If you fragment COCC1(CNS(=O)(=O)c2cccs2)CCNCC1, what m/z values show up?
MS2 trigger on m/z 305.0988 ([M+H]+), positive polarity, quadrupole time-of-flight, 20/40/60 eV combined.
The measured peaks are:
strong (>30%): 305.0994 273.0737
medium (5-30%): 146.9576 142.1234 110.0971
weak (<5%): 108.0814 98.9908 82.0663
Collision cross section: 167.7
